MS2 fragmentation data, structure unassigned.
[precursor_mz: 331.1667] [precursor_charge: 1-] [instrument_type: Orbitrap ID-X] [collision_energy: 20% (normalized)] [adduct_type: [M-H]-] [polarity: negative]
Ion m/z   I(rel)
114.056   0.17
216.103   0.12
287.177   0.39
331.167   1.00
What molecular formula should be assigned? C18H24N2O4. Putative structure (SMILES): CC(C)(C)c1ccc(C(=O)NCC(=O)NC(C(=O)O)C2CC2)cc1.
